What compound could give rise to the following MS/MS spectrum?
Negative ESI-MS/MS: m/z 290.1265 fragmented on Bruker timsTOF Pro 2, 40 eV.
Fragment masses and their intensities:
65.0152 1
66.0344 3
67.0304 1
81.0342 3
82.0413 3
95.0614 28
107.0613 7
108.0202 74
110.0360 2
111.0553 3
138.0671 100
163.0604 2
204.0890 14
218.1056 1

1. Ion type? [M-H]-
2. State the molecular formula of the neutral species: C13H17N5O3
3. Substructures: carboxylic acid, amide, pyrazole
4. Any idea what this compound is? 2-[3-(1-ethyl-1H-pyrazole-4-amido)-1H-pyrazol-1-yl]-2-methylpropanoic acid
5. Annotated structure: CCn1cc(C(=O)Nc2ccn(C(C)(C)C(=O)O)n2)cn1
